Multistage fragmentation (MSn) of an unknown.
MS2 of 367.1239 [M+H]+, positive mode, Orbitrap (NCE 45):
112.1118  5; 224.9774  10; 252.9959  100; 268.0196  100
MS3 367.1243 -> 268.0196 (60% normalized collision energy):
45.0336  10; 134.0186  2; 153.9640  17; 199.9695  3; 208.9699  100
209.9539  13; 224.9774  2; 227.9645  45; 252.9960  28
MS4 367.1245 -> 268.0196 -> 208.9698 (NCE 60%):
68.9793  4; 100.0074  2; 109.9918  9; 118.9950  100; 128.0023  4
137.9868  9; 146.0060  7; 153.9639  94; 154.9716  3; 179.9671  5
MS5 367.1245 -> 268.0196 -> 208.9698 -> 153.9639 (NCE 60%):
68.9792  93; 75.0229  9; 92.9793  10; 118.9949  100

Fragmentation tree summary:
C18H24ClN2O2S+ -(C6H13N)-> C12H11ClNO2S+ -(C3H7O)-> C9H4ClNOS+ -(C2HNO)-> C7H3ClS+
Formula: C18H23ClN2O2S
Smiles: COc1c(C(=O)NCCN2CCCCC2C)sc2cc(Cl)ccc12
